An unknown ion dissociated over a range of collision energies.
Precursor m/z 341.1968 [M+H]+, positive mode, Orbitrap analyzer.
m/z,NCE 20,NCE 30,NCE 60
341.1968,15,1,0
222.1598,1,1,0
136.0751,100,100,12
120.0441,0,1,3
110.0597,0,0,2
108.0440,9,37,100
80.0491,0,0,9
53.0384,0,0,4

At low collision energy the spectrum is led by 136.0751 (C8H10NO+); at high energy, 108.0440 (C6H6NO+) takes over.
1. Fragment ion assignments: 136.0751 C8H10NO+, 108.0440 C6H6NO+
2. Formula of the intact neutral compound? C19H24N4O2
3. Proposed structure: CCOc1ccc(CN2CCN(C(=O)Cc3cccnc3)CC2)cn1
4. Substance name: 1-{4-[(6-ETHOXYPYRIDIN-3-YL)METHYL]PIPERAZIN-1-YL}-2-(PYRIDIN-3-YL)ETHAN-1-ONE
